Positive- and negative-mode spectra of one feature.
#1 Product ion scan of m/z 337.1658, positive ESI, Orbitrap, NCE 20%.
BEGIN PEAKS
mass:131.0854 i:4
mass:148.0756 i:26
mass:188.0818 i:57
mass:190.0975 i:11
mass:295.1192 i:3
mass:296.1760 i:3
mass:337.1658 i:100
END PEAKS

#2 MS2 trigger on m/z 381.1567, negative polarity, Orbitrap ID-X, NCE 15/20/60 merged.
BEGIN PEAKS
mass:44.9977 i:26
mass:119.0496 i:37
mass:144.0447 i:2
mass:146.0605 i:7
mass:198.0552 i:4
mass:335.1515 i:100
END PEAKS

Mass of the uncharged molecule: 336.1585 from 337.1658 as [M+H]+, 336.1585 from 381.1567 as [M+HCOO]-.
{"formula": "C19H20N4O2", "fragments": "from the [M+HCOO]- precursor, 335.1515 C19H19N4O2-; 146.0605 C9H8NO-; 119.0496 C8H7O-", "smiles": "CC(C)n1ncc2cc(C(=O)N3CCc4ccc(O)cc4C3)cnc21"}
